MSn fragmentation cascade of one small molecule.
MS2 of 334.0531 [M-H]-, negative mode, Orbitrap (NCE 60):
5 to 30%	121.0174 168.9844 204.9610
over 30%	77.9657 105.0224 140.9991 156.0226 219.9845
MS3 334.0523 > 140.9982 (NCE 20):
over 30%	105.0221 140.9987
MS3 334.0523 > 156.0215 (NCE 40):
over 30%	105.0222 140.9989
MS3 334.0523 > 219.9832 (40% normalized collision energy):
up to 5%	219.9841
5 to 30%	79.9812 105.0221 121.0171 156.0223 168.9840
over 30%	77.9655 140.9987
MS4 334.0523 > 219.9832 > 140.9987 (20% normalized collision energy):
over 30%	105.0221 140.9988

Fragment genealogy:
C13H17ClNO5S- -(C6H10O2)-> C7H7ClNO3S-
{"formula": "C13H18ClNO5S", "smiles": "COc1ccc(Cl)c(S(=O)(=O)NCC(C(=O)O)C(C)C)c1"}
